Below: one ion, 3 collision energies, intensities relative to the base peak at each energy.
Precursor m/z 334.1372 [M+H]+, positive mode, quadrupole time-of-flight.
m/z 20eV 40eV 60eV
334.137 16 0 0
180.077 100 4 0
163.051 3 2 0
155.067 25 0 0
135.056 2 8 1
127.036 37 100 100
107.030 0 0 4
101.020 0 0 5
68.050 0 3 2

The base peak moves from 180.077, C8H10N3O2+, at the lowest energy to 127.036, C7H5F2+, at the highest.
Give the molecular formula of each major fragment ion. 180.077 C8H10N3O2+, 155.067 C9H9F2+, 127.036 C7H5F2+
From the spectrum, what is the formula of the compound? C17H17F2N3O2
Structure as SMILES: CCC(NC(=O)c1cc(=O)[nH]c(C2CC2)n1)c1cc(F)ccc1F
What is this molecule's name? 2-cyclopropyl-N-[1-(2,5-difluorophenyl)propyl]-6-oxo-1,6-dihydropyrimidine-4-carboxamide
